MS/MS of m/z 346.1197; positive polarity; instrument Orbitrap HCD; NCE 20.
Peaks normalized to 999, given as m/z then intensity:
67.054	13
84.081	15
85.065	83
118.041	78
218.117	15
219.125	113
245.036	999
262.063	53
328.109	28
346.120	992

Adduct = [M+H]+
Neutral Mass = 345.1132
Precursor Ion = C19H21ClNO3+
Fragments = 262.063 C14H13ClNO2+, 245.036 C14H10ClO2+, 219.125 C13H17NO2+, 85.065 C5H9O+
Formula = C19H20ClNO3
Rdbe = 10
Groups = amide; benzene ring; aryl chloride
Smiles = O=C(NCC1CCCO1)c1ccc(COc2ccc(Cl)cc2)cc1
